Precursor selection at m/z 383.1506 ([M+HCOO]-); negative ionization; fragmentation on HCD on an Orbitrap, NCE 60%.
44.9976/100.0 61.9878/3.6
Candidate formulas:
C14H22N6O2S (-0.3 ppm), C14H28ClN2O3P (-0.6 ppm), C21H22O4 (+1.7 ppm), C19H24F2OS (+2.4 ppm); 23 CHNOPSFCl formulas within 5 ppm
Which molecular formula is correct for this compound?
C14H22N6O2S
Proposed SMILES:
C1CN(c2ccc3nnc(CC)n3n2)CCN1S(=O)(=O)CCC
